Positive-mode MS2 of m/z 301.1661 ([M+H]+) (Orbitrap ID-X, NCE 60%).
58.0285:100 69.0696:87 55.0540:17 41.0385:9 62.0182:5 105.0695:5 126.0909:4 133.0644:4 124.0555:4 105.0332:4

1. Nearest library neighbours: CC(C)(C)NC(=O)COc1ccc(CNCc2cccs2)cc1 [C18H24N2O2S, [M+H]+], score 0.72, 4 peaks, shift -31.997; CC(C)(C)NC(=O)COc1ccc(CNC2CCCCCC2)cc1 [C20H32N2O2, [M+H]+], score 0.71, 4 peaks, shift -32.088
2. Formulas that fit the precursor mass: C8H22ClFN8O (-0.3 ppm), C16H20N4O2 (+0.7 ppm), C12H25FO7 (+1.3 ppm), C9H20N10S (-1.6 ppm), C8H24N6O4S (+2.8 ppm); 13 CHNOPSFCl formulas within 5 ppm
3. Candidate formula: C16H20N4O2
4. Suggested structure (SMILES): CN(C(=O)NCc1noc(-c2ccccc2)n1)C1CCCC1
